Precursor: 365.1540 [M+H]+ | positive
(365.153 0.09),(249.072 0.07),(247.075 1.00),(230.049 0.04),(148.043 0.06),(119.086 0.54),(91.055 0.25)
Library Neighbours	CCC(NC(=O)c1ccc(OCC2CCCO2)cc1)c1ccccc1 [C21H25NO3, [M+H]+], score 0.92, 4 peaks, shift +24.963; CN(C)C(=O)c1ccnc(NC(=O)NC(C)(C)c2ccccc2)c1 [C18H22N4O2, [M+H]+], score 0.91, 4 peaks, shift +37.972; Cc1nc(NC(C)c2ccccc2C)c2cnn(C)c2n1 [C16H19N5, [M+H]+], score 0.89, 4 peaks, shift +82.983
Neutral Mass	364.1457
Formula	C18H24N2O4S
Smiles	C1C(=O)N(C2CCS(=O)(=O)C2)CC1C(=O)NC(CC)c1ccccc1
Instrument	Bruker timsTOF Pro 2
Collision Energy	20 eV
Ccs	185.4
